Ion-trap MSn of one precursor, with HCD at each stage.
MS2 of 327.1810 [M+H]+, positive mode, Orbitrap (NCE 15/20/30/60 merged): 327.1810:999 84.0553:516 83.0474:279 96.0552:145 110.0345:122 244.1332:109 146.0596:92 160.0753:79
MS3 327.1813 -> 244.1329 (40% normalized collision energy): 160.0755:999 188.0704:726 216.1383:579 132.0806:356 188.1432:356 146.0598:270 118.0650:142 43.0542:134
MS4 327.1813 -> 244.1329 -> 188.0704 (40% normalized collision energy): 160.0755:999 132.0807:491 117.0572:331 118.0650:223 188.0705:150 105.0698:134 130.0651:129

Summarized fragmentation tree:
C18H23N4O2+ -(C3H5N3)-> C15H18NO2+ -(C4H8)-> C11H10NO2+
formula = C18H22N4O2
smiles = CC(C)CCn1ccc2c(OCC(=O)Nc3ncc[nH]3)cccc21
